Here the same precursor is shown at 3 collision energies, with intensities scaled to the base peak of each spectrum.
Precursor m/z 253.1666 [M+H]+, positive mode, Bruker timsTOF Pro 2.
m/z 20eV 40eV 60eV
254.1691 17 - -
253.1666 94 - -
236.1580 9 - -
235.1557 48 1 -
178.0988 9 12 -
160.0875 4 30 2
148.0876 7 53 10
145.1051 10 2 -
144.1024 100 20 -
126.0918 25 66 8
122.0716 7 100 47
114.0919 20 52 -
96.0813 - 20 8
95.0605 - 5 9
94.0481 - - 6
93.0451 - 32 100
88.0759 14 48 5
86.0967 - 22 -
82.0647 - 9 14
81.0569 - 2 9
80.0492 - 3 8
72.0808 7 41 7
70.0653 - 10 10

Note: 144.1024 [C7H14NO2+] is the top peak at low CE, replaced by 93.0451 [C5H5N2+] once the energy is high.
Question: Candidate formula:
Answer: C12H20N4O2
Question: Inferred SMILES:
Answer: Cc1cnc(NCC2(CO)COCCN2C)nc1
